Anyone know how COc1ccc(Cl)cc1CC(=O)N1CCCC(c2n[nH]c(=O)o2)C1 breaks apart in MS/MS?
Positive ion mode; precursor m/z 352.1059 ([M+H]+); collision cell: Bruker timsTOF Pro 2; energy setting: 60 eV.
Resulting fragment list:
above 30% of base peak: 125.0157. 5-30%: 84.0816	89.0392	91.0544	99.0001	126.1032	155.0262. below 5%: 85.0765	97.0765	98.0845	113.0721	127.0313	141.0668.
